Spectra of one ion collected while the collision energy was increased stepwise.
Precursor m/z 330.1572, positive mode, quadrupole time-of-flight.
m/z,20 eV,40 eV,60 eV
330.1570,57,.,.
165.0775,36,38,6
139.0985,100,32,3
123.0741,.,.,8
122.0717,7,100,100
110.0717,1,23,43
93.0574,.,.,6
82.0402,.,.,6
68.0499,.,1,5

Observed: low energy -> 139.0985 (C6H11N4+) base peak; high energy -> 122.0717 (C6H8N3+) base peak.
Q: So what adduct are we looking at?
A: [M+H]+
Q: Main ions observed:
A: 165.0775 C7H9N4O+, 139.0985 C6H11N4+, 122.0717 C6H8N3+, 110.0717 C5H8N3+
Q: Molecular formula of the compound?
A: C16H19N5O3
Q: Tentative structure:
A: O=C(NCc1nnc2n1CCC2)NCC1COc2ccccc2O1
Q: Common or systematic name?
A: 1-[(2,3-dihydro-1,4-benzodioxin-2-yl)methyl]-3-({5H,6H,7H-pyrrolo[2,1-c][1,2,4]triazol-3-yl}methyl)urea
